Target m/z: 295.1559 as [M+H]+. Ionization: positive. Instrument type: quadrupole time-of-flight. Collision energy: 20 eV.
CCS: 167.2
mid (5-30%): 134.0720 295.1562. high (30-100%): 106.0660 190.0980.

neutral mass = 294.1481
candidate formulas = C17H18N4O (+1.9 ppm), C12H24FN2O3P (-7.6 ppm), C14H22N4OS (-9.5 ppm); 22 CHNOPSFCl formulas within 10 ppm
formula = C17H18N4O
fragments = 190.0980 C10H12N3O+, 134.0720 C7H8N3+, 106.0660 C7H8N+
groups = amide, benzene ring, pyridine, imidazole
smiles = CCC(=O)Nc1nc2ccccc2n1CCc1ccccn1
